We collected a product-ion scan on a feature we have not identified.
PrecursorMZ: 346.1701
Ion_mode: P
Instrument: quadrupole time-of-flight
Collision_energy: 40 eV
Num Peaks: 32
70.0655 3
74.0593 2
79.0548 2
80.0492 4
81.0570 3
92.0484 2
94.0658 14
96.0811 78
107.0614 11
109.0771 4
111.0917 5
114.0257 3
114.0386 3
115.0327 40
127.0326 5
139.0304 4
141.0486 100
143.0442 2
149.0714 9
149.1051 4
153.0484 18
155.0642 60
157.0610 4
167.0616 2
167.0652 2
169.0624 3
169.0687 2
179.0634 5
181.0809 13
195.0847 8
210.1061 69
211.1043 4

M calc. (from [M+H]+): 346.1701 - 1.0073 = 345.1628 Da
My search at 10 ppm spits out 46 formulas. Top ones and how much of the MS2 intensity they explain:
C17H23N5OS +1.4 ppm, 97%
C14H24FN5O2S -1.9 ppm, 99%
C15H28N3O2PS -3.4 ppm, 96%
The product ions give C17H23N5OS and C14H24FN5O2S the same support; formula: C17H23N5OS (+1.4 ppm, RDBE 9).
What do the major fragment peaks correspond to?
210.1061 C10H16N3S+, loss of C7H8N2O
155.0642 C7H11N2S+, loss of C10H13N3O
153.0484 C7H9N2S+, loss of C10H15N3O
141.0486 C6H9N2S+, loss of C11H15N3O
115.0327 C4H7N2S+, loss of C13H17N3O
96.0811 C6H10N+, loss of C11H14N4OS
94.0658 C6H8N+, loss of C11H16N4OS
Fragment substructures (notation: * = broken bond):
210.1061 *CN1CCN(c2nc(C)cs2)C(C)C1
115.0327 *N(*)c1nc(C)cs1
94.0658 *Cc1ccccn1
What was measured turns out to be Cc1csc(N2CCN(CC(=O)NCc3ccccn3)CC2C)n1, i.e. C17H23N5OS.
